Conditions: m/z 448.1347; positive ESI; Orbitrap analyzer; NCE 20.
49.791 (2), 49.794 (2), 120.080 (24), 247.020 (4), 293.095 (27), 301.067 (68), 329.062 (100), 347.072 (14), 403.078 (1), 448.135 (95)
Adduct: [M+H]+
Formula: C21H25N3O4S2
Fragments: 329.062 C13H17N2O4S2+; 301.067 C12H17N2O3S2+; 293.095 C14H17N2O3S+; 247.020 C8H11N2O3S2+; 120.080 C8H10N+
Smiles: CN(C)C(=O)c1csc(S(=O)(=O)N2CCC(C(=O)N3CCc4ccccc43)CC2)c1
Name: 5-{[4-(2,3-DIHYDRO-1H-INDOLE-1-CARBONYL)PIPERIDIN-1-YL]SULFONYL}-N,N-DIMETHYLTHIOPHENE-3-CARBOXAMIDE
